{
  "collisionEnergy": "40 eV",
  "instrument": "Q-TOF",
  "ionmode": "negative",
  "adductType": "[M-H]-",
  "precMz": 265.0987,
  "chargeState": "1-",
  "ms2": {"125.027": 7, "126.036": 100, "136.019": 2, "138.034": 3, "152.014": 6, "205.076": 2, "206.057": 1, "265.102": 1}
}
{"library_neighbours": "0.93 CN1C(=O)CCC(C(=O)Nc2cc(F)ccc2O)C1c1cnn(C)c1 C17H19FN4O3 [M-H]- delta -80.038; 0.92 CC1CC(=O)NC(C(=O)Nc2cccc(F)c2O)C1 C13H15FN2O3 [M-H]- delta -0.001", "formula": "C13H15FN2O3", "smiles": "C1C(C(=O)Nc2cccc(F)c2O)CCN1C(C)=O"}
